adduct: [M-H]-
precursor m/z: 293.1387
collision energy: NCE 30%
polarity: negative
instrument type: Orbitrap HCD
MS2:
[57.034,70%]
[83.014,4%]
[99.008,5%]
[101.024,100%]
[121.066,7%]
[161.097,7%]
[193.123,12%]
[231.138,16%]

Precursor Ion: C16H21O5-
Formula: C16H22O5
Class: Fatty acids and conjugates
Smiles: CC(=O)CCCC=CC1CC(=O)CC1C(O)C=CC(=O)O
Name: (E)-4-hydroxy-4-[4-oxo-2-[(E)-6-oxohept-1-enyl]cyclopentyl]but-2-enoic acid
